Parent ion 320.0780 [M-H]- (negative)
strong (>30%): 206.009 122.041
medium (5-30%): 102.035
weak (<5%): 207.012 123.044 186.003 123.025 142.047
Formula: C13H17F2NO4S
Precursor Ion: C13H16F2NO4S-
Groups: carboxylic acid; sulfonamide; benzene ring
Smiles: CCC(C)(CNS(=O)(=O)c1ccc(C(F)F)cc1)C(=O)O
Instrument: Bruker timsTOF Pro 2
Collision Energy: 40 eV
Ccs: 169.9
